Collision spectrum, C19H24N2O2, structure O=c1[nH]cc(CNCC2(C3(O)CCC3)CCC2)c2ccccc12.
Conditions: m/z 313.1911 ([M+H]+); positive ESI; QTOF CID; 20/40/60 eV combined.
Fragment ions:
# major (over 30%)
156.1389, 158.0607
# moderate (5 to 30%)
77.0390, 103.0546, 130.0658, 131.0497
# minor (up to 5%)
79.0545, 121.1018
Ion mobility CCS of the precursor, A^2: 178.8
